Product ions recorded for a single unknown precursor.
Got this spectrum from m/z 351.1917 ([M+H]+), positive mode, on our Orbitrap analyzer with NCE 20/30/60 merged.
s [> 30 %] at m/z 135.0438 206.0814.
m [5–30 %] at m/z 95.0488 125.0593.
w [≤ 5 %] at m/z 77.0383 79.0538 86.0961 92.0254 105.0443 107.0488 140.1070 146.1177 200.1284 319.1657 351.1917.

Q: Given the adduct [M+H]+, what is the neutral mass? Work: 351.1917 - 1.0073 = 350.1844 Da.
Neutral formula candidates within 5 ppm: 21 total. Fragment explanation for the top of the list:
C18H26N2O5 +0.7 ppm, 100%
C11H26N8O3S -1.2 ppm, 52%
C16H28F2N2O2S +1.3 ppm, 52%
C15H27FN2O6 -2.5 ppm, 50%
C12H27N6O4P +3.7 ppm, 10%
C18H26N2O5 (+0.7 ppm, RDBE 7) gives the best fit to the product ions.
Interpreting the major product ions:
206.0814 C11H12NO3+, loss of C7H15NO2
135.0438 C8H7O2+, loss of C10H20N2O3; methylenedioxybenzyl or methoxybenzoyl
125.0593 C7H9O2+, loss of C11H18N2O3
95.0488 C6H7O+, loss of C12H20N2O4
Annotation: COC(=O)C(CC(C)C)NC(=O)CCNC(=O)c1ccc(OC)cc1, C18H26N2O5
